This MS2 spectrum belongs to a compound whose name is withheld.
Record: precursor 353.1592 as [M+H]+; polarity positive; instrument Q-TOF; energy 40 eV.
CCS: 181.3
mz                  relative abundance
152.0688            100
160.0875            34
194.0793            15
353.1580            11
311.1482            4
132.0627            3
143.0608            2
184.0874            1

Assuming [M+H]+, what neutral mass results? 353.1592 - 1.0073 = 352.1519 Da.
59 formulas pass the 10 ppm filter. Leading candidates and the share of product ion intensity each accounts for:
C12H17FN10O2 -0.2 ppm, 100%
C17H19F3N4O +2.4 ppm, 100%
C15H16N10O +3.0 ppm, 100%
C19H20N4O3 -4.6 ppm, 100%
NOTE: C17H19F3N4O and C15H16N10O tie on coverage -> reporting C17H19F3N4O (+2.4 ppm, RDBE 9)
Candidate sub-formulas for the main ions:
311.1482 C15H18F3N4+, loss of ketene (C2H2O)
194.0793 C8H11F3NO+, loss of C9H9N3
152.0688 C6H9F3N+, loss of C11H11N3O
Each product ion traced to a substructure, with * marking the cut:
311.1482 *N1CC(Nc2ncnc3cccc(C)c23)CCC1C(F)(F)F
194.0793 *C1CCC(C(F)(F)F)N(C(C)=O)C1
152.0688 *C1CCC(C(F)(F)F)N(*)C1
The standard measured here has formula C17H19F3N4O and structure FC(F)(F)C1CCC(Nc2ncnc3cccc(C)c23)CN1C(C)=O.
